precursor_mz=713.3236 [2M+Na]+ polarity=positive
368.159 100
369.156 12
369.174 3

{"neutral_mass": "345.1689", "formula": "C18H23N3O4", "smiles": "CCc1noc(C2(NC(=O)CCc3ccccc3O)CCOCC2)n1", "instrument": "Bruker timsTOF Pro 2", "collision_energy": "stepped 20/40/60 eV", "ccs": "258.0"}
